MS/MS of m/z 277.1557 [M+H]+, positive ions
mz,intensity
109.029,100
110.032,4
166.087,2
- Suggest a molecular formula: C15H20N2O3
- Hydrogen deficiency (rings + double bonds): 7
- What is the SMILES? Cc1occc1C(=O)N1CCCN(C(=O)C2CC2)CC1
- MS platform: Bruker timsTOF Pro 2
- Which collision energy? 40 eV
- Collision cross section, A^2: 157.2
